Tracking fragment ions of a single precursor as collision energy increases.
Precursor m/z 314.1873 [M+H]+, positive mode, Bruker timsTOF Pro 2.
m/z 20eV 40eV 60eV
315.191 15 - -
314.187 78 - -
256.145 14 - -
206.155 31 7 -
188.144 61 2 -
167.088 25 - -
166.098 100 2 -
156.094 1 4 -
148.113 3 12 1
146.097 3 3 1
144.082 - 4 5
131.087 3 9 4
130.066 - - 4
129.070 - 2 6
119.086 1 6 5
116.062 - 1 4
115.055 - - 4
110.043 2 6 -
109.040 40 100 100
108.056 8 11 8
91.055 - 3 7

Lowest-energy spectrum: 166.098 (C8H12N3O+) on top. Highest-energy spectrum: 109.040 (C5H5N2O+) on top.
Question: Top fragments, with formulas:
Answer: 256.145 C15H18N3O+; 206.155 C13H20NO+; 188.144 C13H18N+; 166.098 C8H12N3O+; 148.113 C10H14N+; 109.040 C5H5N2O+; 108.056 C5H6N3+
Question: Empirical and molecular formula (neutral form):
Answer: C18H23N3O2
Question: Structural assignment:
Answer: Cc1ccc(C)c(C2CN(C(=O)c3cc(C)n[nH]3)C(C)CO2)c1
